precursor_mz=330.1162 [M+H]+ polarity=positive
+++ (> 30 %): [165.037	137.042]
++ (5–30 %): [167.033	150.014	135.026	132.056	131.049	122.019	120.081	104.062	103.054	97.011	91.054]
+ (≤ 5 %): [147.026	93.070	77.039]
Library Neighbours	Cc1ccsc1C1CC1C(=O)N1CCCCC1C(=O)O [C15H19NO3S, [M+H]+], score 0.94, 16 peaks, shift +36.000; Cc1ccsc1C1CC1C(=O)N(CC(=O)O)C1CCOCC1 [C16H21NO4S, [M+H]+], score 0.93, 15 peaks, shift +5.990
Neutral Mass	329.1086
Candidate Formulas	C18H19NO3S (+1.1 ppm), C13H20ClN5OS (+3.7 ppm), C12H20N5O2PS (+4.2 ppm), C16H16FN5S (-6.4 ppm), C14H21ClN3O2P (+8.9 ppm); 57 CHNOPSFCl formulas within 10 ppm
Formula	C18H19NO3S
Fragments	165.037 C9H9OS+, 150.014 C8H6OS+, 137.042 C8H9S+, 132.056 C9H8O+, 131.049 C9H7O+, 120.081 C8H10N+, 103.054 C8H7+, 97.011 C5H5S+
Smiles	Cc1ccsc1C1CC1C(=O)NC(Cc1ccccc1)C(=O)O
Name	(2R)-2-{[2-(3-methylthiophen-2-yl)cyclopropyl]formamido}-3-phenylpropanoic acid
Instrument	Bruker timsTOF Pro 2
Collision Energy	stepped 20/40/60 eV
Ccs	173.4
